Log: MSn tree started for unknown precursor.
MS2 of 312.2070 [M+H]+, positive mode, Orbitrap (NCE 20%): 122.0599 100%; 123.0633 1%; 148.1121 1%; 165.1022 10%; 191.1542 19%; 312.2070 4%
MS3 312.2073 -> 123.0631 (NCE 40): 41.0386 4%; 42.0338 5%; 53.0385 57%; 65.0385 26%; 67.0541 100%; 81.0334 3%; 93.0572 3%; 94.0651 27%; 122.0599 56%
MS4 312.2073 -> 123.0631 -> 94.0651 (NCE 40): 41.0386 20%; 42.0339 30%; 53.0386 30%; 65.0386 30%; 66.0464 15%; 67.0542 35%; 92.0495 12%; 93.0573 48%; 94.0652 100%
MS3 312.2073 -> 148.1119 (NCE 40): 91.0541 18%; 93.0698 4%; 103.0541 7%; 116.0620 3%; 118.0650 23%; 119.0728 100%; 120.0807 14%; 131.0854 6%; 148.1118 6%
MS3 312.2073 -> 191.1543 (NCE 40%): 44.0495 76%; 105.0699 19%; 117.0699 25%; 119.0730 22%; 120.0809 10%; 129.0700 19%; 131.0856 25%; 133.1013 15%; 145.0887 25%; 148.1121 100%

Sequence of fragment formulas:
C19H26N3O+ -(C9H12N2O)-> C10H14N+
C19H26N3O+ -(C7H7NO)-> C12H19N2+
What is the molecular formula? C19H25N3O
Identify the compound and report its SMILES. CCc1ccc(C2CN(C(=O)c3cc(C)[nH]c3C)CCN2)cc1
